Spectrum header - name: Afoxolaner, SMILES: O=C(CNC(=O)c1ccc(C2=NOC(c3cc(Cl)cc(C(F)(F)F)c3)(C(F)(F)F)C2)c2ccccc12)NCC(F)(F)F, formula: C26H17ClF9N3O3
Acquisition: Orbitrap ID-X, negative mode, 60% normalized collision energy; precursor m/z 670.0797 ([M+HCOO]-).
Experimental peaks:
65.9981	509	C3NO-
68.9954	319	CF3-
86.0044	268	C3HFNO-
95.0247	402	C4H3N2O-
113.0153	418	C4H2FN2O-
161.0164	564
166.0658	492	C12H8N-
186.0555	404
205.0764	188
245.9929	999
262.0612	419
290.0562	763
